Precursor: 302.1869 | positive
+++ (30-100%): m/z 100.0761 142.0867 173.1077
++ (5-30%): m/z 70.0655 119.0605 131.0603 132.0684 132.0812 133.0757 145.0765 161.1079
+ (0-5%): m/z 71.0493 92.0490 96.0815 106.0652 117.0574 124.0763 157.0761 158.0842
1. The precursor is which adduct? [M+H]+
2. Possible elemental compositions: C17H23N3O2 (+2.0 ppm), C15H28NO3P (-3.5 ppm), C12H24ClN7 (+4.8 ppm), C11H25F2N3O4 (-5.6 ppm), C14H27N3O2S (-9.2 ppm); 14 CHNOPSFCl formulas within 10 ppm
3. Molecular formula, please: C17H23N3O2
4. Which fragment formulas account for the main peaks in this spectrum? 173.1077 C11H13N2+; 161.1079 C10H13N2+; 145.0765 C9H9N2+; 142.0867 C7H12NO2+; 100.0761 C5H10NO+
5. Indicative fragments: 70.0655 = pyrrolinium (proline/pyrrolidine immonium)
6. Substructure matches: carboxylic acid; tertiary amine; benzene ring; pyrrolidine; imidazole
7. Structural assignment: CCCn1c(CN2CCCC2CC(=O)O)nc2ccccc21
8. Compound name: 2-{1-[(1-propyl-1H-1,3-benzodiazol-2-yl)methyl]pyrrolidin-2-yl}acetic acid
9. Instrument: Bruker timsTOF Pro 2
10. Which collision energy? 40 eV
11. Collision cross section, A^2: 170.4
